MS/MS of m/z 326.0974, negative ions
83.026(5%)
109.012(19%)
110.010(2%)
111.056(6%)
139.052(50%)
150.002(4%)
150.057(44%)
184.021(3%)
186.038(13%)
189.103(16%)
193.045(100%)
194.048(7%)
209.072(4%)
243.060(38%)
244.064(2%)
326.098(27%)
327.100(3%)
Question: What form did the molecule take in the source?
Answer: [M-H]-
Question: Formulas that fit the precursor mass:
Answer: C17H14F5N (+0.1 ppm), C11H16F3N3O5 (+1.4 ppm), C17H17N3O2S (+1.6 ppm), C11H19ClF5NO2 (+6.8 ppm), C17H14FN3O3 (+8.4 ppm); 56 CHNOPSFCl formulas within 10 ppm
Question: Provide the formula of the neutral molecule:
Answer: C17H17N3O2S
Question: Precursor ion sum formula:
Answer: C17H16N3O2S-
Question: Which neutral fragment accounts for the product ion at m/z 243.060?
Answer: C4H5NO
Question: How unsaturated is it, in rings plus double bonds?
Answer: 11
Question: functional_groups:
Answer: amide, benzene ring, pyridine
Question: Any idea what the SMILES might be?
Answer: C(=O)(NCC(=O)NCC=C)c1cccnc1Sc1ccccc1
Question: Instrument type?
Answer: Bruker timsTOF Pro 2
Question: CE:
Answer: 20 eV
Question: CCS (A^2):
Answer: 181.2
